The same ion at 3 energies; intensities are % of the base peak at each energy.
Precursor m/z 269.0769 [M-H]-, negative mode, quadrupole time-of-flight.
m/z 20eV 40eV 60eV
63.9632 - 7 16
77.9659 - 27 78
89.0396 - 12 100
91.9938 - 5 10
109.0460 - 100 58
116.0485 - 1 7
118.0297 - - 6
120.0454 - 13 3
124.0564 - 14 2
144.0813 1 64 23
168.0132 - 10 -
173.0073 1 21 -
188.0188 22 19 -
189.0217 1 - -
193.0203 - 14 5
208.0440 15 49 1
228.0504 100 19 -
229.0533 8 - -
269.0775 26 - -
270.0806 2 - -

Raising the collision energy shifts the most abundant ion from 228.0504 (C10H11FNO2S-) to 89.0396 (C7H5-).
Can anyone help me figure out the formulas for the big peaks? 228.0504 C10H11FNO2S-, 208.0440 C10H10NO2S-, 188.0188 C7H7FNO2S-, 173.0073 C7H6FO2S-, 168.0132 C7H6NO2S-, 109.0460 C7H6F-, 89.0396 C7H5-, 77.9659 NO2S-. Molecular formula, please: C12H15FN2O2S. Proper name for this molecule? N-(1-cyanobutan-2-yl)-2-fluoro-6-methylbenzene-1-sulfonamide. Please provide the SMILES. CCC(CC#N)NS(=O)(=O)c1c(C)cccc1F.
